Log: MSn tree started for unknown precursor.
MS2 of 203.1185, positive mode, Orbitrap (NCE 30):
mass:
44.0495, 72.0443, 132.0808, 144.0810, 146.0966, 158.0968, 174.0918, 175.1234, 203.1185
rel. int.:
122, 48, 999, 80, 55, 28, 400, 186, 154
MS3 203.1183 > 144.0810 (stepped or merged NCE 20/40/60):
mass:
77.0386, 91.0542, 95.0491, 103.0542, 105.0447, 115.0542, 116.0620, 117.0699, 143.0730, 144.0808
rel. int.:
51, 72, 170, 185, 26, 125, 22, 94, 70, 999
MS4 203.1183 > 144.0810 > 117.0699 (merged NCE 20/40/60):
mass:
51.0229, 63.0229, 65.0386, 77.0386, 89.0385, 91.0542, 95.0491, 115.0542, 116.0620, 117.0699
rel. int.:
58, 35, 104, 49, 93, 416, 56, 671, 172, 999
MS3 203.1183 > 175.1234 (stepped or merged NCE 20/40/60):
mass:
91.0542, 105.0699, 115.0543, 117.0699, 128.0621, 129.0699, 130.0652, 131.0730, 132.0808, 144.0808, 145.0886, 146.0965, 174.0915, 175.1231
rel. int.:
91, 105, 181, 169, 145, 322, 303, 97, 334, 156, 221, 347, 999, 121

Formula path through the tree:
C12H15N2O+ -(C2H5NO)-> C10H10N+ -(CHN)-> C9H9+
C12H15N2O+ -(CO)-> C11H15N2+
- Adduct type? [M+H]+
- Formula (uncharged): C12H14N2O
- Predicted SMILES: O=C1CNCC2c3ccccc3CCN12
- Putative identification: L-Praziquanamine
